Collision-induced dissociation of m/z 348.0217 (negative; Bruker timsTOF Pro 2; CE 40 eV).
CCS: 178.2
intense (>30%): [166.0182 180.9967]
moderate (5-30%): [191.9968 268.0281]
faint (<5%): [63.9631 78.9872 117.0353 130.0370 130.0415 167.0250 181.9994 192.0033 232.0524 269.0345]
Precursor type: [M-H]-
Formula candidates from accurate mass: C15H12ClN3O3S (+0.5 ppm), C14H14Cl2FNO4 (+1.7 ppm), C9H10ClFN7O3P (+9.9 ppm); 118 CHNOPSFCl formulas within 10 ppm
Chemical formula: C15H12ClN3O3S
Annotated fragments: 268.0281 C14H7ClN3O-; 191.9968 C8H3ClN3O-; 180.9967 C8H5O3S-; 166.0182 C7H5ClN3-
Which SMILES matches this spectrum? CS(=O)(=O)c1ccccc1C(=O)Nc1nc2ccc(Cl)cc2[nH]1
